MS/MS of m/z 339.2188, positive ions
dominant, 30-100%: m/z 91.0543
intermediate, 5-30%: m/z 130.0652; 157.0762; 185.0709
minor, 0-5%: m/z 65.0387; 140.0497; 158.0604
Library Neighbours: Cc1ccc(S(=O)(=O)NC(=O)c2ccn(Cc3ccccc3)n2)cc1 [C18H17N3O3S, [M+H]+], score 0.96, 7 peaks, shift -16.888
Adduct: [M+H]+
Candidate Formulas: C18H31N2O2P (-2.3 ppm), C20H26N4O (+2.5 ppm), C19H31ClN2O (-2.9 ppm), C13H23FN10 (+7.1 ppm), C14H31ClN4O3 (+9.0 ppm); 24 CHNOPSFCl formulas within 10 ppm
Formula: C20H26N4O
Diagnostic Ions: 91.0543 = benzyl/tropylium
Smiles: CN1CCCC2(CCN(C(=O)c3ccn(Cc4ccccc4)n3)C2)C1
Instrument: Bruker timsTOF Pro 2
Collision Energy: 60 eV
Ccs: 185.9
